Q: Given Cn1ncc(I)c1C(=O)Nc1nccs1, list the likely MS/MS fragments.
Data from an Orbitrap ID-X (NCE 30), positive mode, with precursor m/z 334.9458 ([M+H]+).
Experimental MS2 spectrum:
# Peak m/z;Abundance;assignment
109.039;4;C5H5N2O+
126.996;66;C4H3N2OS+
175.061;3;
208.041;2;C8H8N4OS+
208.957;11;C4H6IN2+
234.936;100;C5H4IN2O+
316.935;6;C8H6IN4S+
334.946;14;C8H8IN4OS+
